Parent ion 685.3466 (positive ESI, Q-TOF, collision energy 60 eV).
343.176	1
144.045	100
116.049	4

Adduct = [2M+H]+
Formula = C18H22N4O3
Precursor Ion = C36H45N8O6+
Fragments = 144.045 C9H6NO+; 116.049 C8H6N+
Smiles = COCCN1C(=O)NC2CN(C(=O)c3cccc4[nH]ccc34)CCC21
